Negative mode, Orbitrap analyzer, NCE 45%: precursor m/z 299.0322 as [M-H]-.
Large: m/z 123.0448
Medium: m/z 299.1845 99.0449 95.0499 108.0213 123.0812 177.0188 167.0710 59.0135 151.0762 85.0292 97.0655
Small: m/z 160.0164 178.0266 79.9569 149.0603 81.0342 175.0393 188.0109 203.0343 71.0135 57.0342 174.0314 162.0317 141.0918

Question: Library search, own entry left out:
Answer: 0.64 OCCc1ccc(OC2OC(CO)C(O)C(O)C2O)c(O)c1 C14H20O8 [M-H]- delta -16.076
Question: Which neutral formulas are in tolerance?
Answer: C10H15F2O4PS (-0.7 ppm), C11H15ClF2O3S (-1.2 ppm), C13H13ClO6 (-2.0 ppm), C12H10F6S (-4.2 ppm), C14H17ClOS2 (-4.9 ppm); 37 CHNOPSFCl formulas within 5 ppm
Question: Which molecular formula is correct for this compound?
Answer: C13H13ClO6
Question: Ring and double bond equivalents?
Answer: 7
